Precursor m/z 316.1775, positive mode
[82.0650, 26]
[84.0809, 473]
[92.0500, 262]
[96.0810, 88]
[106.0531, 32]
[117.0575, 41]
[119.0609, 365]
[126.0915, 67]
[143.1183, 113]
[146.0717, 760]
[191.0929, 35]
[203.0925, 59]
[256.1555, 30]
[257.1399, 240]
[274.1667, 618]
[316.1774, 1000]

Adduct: [M+H]+
Candidate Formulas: C10H27Cl2N7 (-0.9 ppm), C16H21N5O2 (+2.2 ppm), C16H29NOS2 (+3.7 ppm), C12H27ClFN3O3 (-7.2 ppm); 24 CHNOPSFCl formulas within 10 ppm
Formula: C16H21N5O2
Neutral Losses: C2H2O (ketene) to 274.1667
Smiles: CC(=O)NC1CCCN(C(=O)Cn2cc(-n3cccc3)cn2)C1
Instrument: Bruker timsTOF Pro 2
Collision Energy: stepped 20/40/60 eV
Ccs: 176.5
